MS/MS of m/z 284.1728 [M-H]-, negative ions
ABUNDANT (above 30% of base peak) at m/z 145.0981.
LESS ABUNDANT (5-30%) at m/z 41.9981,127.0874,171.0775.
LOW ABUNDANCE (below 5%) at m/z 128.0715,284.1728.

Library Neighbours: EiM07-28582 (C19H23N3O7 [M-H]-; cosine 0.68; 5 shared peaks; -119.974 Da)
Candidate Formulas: C12H23N5O3 (0.0 ppm), C10H25F2N5S (+0.7 ppm), C7H24ClN9O (+3.0 ppm), C9H24FN5O4 (-4.1 ppm)
Formula: C12H23N5O3
Diagnostic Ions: 41.9981 = cyanate
Smiles: C(=O)(O)C(N)CCCCNC(=O)NCCCC1(C)N=N1
Name: DiZPK
Instrument: Orbitrap ID-X
Collision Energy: 20% (normalized)
